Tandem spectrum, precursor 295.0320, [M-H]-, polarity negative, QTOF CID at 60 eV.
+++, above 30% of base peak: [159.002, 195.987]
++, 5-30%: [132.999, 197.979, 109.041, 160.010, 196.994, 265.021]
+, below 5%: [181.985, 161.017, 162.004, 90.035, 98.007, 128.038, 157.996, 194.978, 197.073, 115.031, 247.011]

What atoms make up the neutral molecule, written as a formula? C13H13ClN2O2S
Name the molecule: N-(7-chloro-4-methyl-1,3-benzothiazol-2-yl)-3-methyloxetane-3-carboxamide
Write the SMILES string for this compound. N(C(=O)C1(C)COC1)c1nc2c(C)ccc(Cl)c2s1
